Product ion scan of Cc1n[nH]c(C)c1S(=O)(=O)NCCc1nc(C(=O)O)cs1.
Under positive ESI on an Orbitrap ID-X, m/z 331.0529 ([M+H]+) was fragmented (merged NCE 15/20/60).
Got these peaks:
-----
  97.0760,100% C5H9N2+
  234.9844,24% C6H7N2O4S2+
  173.0381,19% C6H9N2O2S+
  159.0223,12% C5H7N2O2S+
  42.0339,12% C2H4N+
  331.0530,11% C11H15N4O4S2+
  54.0339,11%
  143.0037,10% C5H5NO2S+
  144.0115,9% C5H6NO2S+
  313.0427,7% C11H13N4O3S2+
  153.0117,7% C6H5N2OS+
  156.0114,4% C6H6NO2S+
  126.0008,4% C5H4NOS+
  127.0325,3% C5H7N2S+
  98.0059,3% C4H4NS+
  123.0666,2%
  111.0554,2%
-----
